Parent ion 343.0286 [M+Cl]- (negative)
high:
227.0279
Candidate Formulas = C12H10ClFN6O (+1.1 ppm), C11H17ClN2O4S (-1.8 ppm), C11H15Cl2FN4O (-4.9 ppm); 44 CHNOPSFCl formulas within 5 ppm
Formula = C12H10ClFN6O
Smiles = Nc1nnnn1NCc1ccc(-c2ccc(F)c(Cl)c2)o1
Instrument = Orbitrap ID-X
Collision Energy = 20% (normalized)
